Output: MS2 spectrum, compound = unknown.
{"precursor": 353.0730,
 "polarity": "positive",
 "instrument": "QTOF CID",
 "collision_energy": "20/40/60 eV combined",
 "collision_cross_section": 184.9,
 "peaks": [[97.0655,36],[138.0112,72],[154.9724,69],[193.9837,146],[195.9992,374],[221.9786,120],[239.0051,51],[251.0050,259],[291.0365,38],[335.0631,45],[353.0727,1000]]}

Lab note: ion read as [M+H]+, so M = 353.0730 - 1.0073 = 352.0657 Da.
Accurate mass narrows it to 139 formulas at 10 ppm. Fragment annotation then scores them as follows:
C12H18FN2O5PS -0.2 ppm, 62%
C11H14F2N4O5S +1.2 ppm, 73%
C9H16F4N4O2S2 +1.8 ppm, 82%
C10H16ClF3N2O6 +2.3 ppm, 88%
C16H17ClN2O3S +2.5 ppm, 100%
The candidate C16H17ClN2O3S wins on explained fragment intensity; error +2.5 ppm, RDBE 9.
What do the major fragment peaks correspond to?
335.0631 C16H16ClN2O2S+, loss of water (H2O)
291.0365 C14H12ClN2OS+, loss of C2H6O2
251.0050 C11H8ClN2OS+, loss of C5H10O2
239.0051 C10H8ClN2OS+, loss of C6H10O2
221.9786 C10H5ClNOS+, loss of C6H13NO2
195.9992 C9H7ClNS+, loss of C7H11NO3
193.9837 C9H5ClNS+, loss of C7H13NO3
Fragment-to-structure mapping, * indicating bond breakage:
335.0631 *C1(CNC(=O)c2cnc(-c3ccccc3Cl)s2)CCOC1C
251.0050 *CNC(=O)c1cnc(-c2ccccc2Cl)s1
239.0051 *NC(=O)c1cnc(-c2ccccc2Cl)s1
221.9786 *C(=O)c1cnc(-c2ccccc2Cl)s1
So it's CC1OCCC1(O)CNC(=O)c1cnc(-c2ccccc2Cl)s1, which fits C16H17ClN2O3S.
